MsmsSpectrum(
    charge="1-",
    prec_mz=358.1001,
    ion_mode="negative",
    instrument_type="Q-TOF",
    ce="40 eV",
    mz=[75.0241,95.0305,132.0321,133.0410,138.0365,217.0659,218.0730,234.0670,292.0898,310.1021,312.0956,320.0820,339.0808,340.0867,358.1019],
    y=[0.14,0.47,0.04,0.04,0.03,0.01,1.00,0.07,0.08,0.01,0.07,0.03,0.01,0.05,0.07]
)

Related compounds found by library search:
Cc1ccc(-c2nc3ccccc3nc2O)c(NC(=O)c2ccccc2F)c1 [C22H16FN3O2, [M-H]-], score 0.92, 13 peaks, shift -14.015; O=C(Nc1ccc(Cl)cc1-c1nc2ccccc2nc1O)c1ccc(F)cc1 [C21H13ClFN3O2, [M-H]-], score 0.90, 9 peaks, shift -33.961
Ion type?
[M-H]-
Formulas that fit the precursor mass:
C21H14FN3O2 (+1.0 ppm), C16H23ClNO4P (+5.7 ppm), C16H20F2NO4P (-6.8 ppm), C11H18N7O5P (-9.3 ppm); 95 CHNOPSFCl formulas within 10 ppm
Molecular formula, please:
C21H14FN3O2
Give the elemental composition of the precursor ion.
C21H13FN3O2-
Note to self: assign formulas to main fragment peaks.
312.0956 C20H11FN3-; 95.0305 C6H4F-; 75.0241 C6H3-
Name:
2-fluoro-N-[2-(3-oxo-3,4-dihydroquinoxalin-2-yl)phenyl]benzamide
Structure, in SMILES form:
O=C(Nc1ccccc1-c1nc2ccccc2[nH]c1=O)c1ccccc1F
